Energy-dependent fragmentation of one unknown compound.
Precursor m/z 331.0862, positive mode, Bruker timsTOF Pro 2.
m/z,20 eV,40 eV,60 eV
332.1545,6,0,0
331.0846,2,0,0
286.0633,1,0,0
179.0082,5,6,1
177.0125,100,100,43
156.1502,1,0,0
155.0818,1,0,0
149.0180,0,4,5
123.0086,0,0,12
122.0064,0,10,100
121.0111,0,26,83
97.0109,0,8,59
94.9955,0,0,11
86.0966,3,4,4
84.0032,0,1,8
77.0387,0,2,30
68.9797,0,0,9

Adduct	[M+H]+
Fragments	177.0125 C8H5N2OS+
Formula	C15H14N4O3S
Smiles	O=C1CC(N(C(=O)c2cc(-c3cccs3)n[nH]2)C2CC2)C(=O)N1
